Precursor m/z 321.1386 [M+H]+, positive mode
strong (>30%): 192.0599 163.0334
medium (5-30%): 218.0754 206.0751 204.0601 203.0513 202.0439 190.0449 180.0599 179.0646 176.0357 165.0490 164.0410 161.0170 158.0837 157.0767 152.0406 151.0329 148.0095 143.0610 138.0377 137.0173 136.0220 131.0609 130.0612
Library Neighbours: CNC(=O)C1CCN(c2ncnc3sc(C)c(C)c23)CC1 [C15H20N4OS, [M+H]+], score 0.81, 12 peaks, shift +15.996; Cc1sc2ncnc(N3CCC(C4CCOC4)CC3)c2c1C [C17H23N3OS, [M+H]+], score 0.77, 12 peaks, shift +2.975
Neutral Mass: 320.1307
Formula: C15H20N4O2S
Fragments: 204.0601 C10H10N3S+, 192.0599 C9H10N3S+, 163.0334 C8H7N2S+
Smiles: Cc1sc2ncnc(N3CC(OC(=O)NC(C)C)C3)c2c1C
Instrument: Bruker timsTOF Pro 2
Collision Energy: 60 eV
Ccs: 178.0
